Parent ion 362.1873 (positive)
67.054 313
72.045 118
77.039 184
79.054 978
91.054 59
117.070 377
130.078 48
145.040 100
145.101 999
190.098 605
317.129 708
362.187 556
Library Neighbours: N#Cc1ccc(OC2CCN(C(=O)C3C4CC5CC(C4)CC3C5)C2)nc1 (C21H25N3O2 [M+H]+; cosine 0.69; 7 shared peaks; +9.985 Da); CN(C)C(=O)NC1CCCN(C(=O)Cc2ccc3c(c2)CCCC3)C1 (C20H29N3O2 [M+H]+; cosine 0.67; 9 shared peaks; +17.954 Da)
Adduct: [M+H]+
Formula: C22H23N3O2
Fragments: 317.129 C20H17N2O2+, 190.098 C10H12N3O+, 145.101 C11H13+, 117.070 C9H9+, 79.054 C6H7+
Diagnostic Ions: 77.039 = phenyl
Smiles: CN(C)C(=O)c1cccc(-c2noc(C3C4C5CC6C7C5CC4C7C63)n2)c1
Instrument: Bruker timsTOF Pro 2
Collision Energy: 40 eV
Ccs: 198.7
